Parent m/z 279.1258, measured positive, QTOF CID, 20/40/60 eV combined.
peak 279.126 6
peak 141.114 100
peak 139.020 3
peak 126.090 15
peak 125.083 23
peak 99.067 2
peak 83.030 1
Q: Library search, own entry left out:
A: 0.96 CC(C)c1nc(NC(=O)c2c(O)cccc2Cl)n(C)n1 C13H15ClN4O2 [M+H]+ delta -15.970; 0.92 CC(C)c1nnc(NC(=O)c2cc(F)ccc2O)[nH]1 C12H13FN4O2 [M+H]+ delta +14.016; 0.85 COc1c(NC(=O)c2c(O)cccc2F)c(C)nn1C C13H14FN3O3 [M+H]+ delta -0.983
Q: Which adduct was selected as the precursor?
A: [M+H]+
Q: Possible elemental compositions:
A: C13H15FN4O2 (+2.2 ppm), C14H24Cl2O (-6.8 ppm), C8H15F5N4O (+6.9 ppm), C12H19FO6 (+7.0 ppm); 21 CHNOPSFCl formulas within 10 ppm
Q: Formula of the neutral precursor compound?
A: C13H15FN4O2
Q: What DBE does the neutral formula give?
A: 8
Q: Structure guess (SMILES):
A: CC(C)c1nc(NC(=O)c2c(O)cccc2F)n(C)n1
